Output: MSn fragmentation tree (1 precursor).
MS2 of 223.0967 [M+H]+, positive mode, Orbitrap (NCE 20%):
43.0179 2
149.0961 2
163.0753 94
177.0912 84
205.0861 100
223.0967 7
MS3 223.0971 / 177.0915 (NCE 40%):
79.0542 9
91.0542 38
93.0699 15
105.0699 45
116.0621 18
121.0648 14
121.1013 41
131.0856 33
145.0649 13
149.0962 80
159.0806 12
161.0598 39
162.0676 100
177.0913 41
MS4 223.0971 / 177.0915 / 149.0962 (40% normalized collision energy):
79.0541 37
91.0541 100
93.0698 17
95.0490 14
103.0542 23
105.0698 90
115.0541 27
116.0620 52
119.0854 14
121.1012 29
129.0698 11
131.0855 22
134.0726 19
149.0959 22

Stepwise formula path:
C12H15O4+, minus CH2O2 gives C11H13O2+, minus CO gives C10H13O+
{"formula": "C12H14O4", "name": "(7R,8R)-7,8-dihydroxy-3,5,7-trimethyl-8H-isochromen-6-one", "smiles": "CC1=CC2=C(C)C(=O)C(C)(O)C(O)C2=CO1"}
